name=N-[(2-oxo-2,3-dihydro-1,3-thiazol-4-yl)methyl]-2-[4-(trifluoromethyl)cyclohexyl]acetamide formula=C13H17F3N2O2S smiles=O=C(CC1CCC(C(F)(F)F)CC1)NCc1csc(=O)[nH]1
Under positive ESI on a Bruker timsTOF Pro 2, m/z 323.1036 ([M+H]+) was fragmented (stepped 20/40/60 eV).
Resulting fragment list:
323.1044 = 55 [C13H18F3N2O2S+]
210.1113 = 22
193.0846 = 8
165.0895 = 8 [C8H12F3+]
145.0831 = 20 [C8H11F2+]
131.0281 = 69
125.0769 = 18
123.0613 = 3
114.0015 = 100
105.0707 = 7
103.0364 = 3 [C5H5F2+]
97.0452 = 5 [C6H6F+]
70.0297 = 10 [C3H4NO+]
